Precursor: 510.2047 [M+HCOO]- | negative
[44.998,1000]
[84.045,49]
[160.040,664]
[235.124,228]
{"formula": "C26H28FN3O4", "fragments": "84.045 C4H6NO-", "smiles": "Cc1ccc2c(c1)C(=O)N(CCCC(=O)N1CCC(C(=O)NCc3ccc(F)cc3)CC1)C2=O", "instrument": "Orbitrap ID-X", "collision_energy": "NCE 60"}
